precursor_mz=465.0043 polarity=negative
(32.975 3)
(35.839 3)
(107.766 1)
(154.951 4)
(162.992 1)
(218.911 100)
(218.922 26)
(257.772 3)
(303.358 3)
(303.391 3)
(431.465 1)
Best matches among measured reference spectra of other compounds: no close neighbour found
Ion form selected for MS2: [M-H]-
Give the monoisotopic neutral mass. 466.0111
From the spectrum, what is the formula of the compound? C18H16BrFN4O3S
Precursor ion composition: C18H15BrFN4O3S-
Connectivity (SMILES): O=C(CCS(=O)(=O)c1ccc(Br)cc1)Nc1ncn(Cc2cccc(F)c2)n1
Instrument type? Bruker timsTOF Pro 2
Energy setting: 40 eV
Collision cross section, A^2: 192.2
